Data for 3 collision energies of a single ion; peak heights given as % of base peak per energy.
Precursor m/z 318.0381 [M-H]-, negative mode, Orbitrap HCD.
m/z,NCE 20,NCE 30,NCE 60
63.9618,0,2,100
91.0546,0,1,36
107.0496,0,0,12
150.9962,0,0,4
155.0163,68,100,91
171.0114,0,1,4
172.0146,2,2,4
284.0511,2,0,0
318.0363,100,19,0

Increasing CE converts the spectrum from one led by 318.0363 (C14H12N3O2S2-) to one led by 63.9618 (O2S-).
Annotate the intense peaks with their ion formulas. 63.9618 O2S-
Formula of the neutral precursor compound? C14H13N3O2S2
Q: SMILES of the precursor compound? Cc1ccc(S(=O)(=O)Nc2c(C)ccc3nsnc23)cc1
Which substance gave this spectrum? 4-methyl-N-(5-methyl-2,1,3-benzothiadiazol-4-yl)benzenesulfonamide
